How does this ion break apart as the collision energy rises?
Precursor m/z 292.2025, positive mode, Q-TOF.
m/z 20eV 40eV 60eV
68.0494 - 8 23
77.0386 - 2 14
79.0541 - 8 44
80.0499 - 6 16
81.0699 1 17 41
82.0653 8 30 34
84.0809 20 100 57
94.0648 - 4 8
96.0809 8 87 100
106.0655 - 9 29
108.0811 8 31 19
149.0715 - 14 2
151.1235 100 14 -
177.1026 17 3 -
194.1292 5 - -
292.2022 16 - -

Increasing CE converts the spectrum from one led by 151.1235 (C9H15N2+) to one led by 96.0809 (C6H10N+).
{"adduct": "[M+H]+", "fragments": "177.1026 C10H13N2O+, 151.1235 C9H15N2+, 149.0715 C8H9N2O+, 108.0811 C7H10N+, 106.0655 C7H8N+, 96.0809 C6H10N+, 84.0809 C5H10N+, 82.0653 C5H8N+", "formula": "C16H25N3O2", "name": "N-(4-hydroxycyclohexyl)-4-(1H-pyrrol-1-yl)piperidine-1-carboxamide", "smiles": "C1(NC(=O)N2CCC(n3cccc3)CC2)CCC(O)CC1"}
